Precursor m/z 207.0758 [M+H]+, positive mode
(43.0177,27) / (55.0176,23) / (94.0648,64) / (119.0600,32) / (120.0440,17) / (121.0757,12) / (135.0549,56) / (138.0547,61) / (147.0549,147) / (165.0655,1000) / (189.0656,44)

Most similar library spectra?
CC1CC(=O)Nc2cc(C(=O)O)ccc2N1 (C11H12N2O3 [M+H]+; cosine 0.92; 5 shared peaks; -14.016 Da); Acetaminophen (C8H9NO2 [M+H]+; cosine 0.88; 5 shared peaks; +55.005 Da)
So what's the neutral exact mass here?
206.0691
Formula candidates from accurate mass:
C8H12F2N2S (-2.0 ppm), C10H10N2O3 (-3.0 ppm), C5H10F4N2O2 (+3.3 ppm); 4 CHNOPSFCl formulas within 5 ppm
Assigned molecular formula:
C10H10N2O3
Functional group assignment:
carboxylic acid; lactam; aniline nitrogen; benzene ring
Which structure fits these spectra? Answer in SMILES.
O=C1CCNc2ccc(C(=O)O)cc2N1
Instrument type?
Orbitrap ID-X
Which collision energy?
30% (normalized)
